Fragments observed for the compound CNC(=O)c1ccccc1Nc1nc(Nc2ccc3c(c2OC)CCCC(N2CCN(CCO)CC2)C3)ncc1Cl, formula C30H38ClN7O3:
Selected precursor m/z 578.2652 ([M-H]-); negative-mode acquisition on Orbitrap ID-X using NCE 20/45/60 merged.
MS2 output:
198.0665 (9, C11H8N3O-), 199.0869 (11), 240.1136 (10, C14H14N3O-), 259.0381 (26), 328.1889 (10), 398.1604 (11, C23H20N5O2-), 434.1367 (11), 475.1636 (10, C25H24ClN6O2-), 526.2555 (12, C29H32N7O3-), 562.2322 (29, C29H33ClN7O3-), 563.2398 (39, C29H34ClN7O3-), 578.2633 (100, C30H37ClN7O3-)
